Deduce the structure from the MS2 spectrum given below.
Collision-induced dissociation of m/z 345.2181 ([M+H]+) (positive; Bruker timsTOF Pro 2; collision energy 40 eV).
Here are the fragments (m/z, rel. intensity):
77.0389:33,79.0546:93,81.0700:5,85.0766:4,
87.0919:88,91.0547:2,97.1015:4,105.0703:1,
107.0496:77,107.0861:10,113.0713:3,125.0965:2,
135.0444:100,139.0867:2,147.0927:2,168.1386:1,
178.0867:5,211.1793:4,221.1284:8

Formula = C20H28N2O3
Smiles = O=C(CCC1CCCC1)N1CCN(C(=O)C2CC2c2ccco2)CC1
